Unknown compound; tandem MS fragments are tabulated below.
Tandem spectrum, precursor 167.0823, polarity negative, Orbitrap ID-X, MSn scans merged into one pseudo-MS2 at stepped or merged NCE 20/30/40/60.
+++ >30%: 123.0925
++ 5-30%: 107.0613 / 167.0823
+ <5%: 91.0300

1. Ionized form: [M-H]-
2. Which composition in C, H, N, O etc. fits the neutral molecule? C8H12N2O2
3. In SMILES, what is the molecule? CC(C)(C)c1[nH]cnc1C(=O)O
